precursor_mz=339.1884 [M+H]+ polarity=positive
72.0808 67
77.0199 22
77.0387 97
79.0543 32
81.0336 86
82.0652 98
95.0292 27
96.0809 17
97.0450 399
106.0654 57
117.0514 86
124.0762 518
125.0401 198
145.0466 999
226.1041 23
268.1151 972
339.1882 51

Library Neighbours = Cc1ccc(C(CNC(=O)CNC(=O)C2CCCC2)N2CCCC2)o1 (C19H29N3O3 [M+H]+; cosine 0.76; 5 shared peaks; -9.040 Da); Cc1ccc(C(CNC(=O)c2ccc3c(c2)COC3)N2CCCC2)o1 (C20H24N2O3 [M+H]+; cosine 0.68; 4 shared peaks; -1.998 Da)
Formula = C18H24F2N2O2
Smiles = Cc1ccc(C(CNC(=O)C2C3CC(F)(F)CC32)N2CCCC2)o1
Instrument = Bruker timsTOF Pro 2
Collision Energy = stepped 20/40/60 eV
Ccs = 183.2
